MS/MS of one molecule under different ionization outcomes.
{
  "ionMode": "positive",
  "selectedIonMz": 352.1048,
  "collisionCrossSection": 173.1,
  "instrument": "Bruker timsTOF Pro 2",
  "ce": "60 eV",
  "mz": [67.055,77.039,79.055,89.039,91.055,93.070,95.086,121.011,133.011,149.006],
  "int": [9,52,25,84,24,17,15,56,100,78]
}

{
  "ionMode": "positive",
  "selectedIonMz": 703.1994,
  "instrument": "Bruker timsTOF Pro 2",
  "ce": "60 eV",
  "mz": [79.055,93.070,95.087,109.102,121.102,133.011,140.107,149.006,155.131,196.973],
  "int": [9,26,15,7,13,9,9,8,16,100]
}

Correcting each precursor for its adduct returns 351.0975 from 352.1048 as [M+H]+; 351.0961 from 703.1994 as [2M+H]+.
Question: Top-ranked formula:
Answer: C17H21NO3S2
Question: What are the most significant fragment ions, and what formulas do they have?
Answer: from the [2M+H]+ precursor, 196.973 C8H5O2S2+, 155.131 C9H17NO+, 121.102 C9H13+, 95.087 C7H11+, 93.070 C7H9+
Question: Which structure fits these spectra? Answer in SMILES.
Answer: O=S(=O)(NCC1CCOC2(CCC2)C1)c1csc2ccccc12
